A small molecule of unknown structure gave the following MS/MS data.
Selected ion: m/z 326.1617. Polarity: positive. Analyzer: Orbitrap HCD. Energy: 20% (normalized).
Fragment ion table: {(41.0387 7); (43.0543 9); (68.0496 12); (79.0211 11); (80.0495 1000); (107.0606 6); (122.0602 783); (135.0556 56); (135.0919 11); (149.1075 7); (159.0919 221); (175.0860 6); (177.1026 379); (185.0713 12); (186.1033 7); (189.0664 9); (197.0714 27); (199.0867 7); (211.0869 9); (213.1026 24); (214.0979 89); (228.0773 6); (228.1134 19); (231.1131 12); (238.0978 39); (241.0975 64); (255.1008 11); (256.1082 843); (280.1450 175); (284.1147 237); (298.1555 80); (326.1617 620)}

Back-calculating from [M+H]+, 326.1617 - 1.0073 yields a neutral mass of 325.1544 Da.
Only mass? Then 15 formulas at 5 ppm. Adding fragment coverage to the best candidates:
C9H21ClFN9O +0.8 ppm, 78%
C17H19N5O2 +1.7 ppm, 100%
C14H23ClF3N3 +3.6 ppm, 64%
C12H20ClN9 +4.3 ppm, 64%
Formula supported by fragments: C17H19N5O2, +1.7 ppm, RDBE 11.
Which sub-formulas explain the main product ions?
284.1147 C14H14N5O2+, loss of propene (C3H6)
135.0556 C7H7N2O+, loss of C10H13N3O
122.0602 C7H8NO+, loss of C10H12N4O
80.0495 C5H6N+, loss of C12H14N4O2
Substructures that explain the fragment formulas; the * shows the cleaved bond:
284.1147 *n1nnc2ccc(NC(=O)CCn3cccc3)cc2c1=O
135.0556 *NC(=O)CCn1cccc1
122.0602 *C(=O)CCn1cccc1
80.0495 *Cn1cccc1
We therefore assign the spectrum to CC(C)n1nnc2ccc(NC(=O)CCn3cccc3)cc2c1=O, a compound of formula C17H19N5O2.
